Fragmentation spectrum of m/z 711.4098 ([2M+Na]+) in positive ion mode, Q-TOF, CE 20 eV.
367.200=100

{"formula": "C20H28N2O3"}
